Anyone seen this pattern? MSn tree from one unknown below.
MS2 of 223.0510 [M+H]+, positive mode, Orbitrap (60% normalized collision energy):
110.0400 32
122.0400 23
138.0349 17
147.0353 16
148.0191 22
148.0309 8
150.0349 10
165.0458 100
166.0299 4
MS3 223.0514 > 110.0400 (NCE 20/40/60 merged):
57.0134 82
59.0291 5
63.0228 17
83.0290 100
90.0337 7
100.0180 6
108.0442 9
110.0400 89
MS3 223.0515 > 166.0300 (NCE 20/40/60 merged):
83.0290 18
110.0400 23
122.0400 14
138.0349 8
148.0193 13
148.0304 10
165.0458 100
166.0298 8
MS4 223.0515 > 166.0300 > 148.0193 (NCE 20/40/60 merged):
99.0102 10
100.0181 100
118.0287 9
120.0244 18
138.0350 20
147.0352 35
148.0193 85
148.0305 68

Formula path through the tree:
C10H8FN2O3+ -(C2H3NO)-> C8H5FNO2+ -(H2O)-> C8H3FNO+
1. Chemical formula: C10H7FN2O3
2. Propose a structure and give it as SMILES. O=C(O)Cn1cnc2ccc(F)cc2c1=O
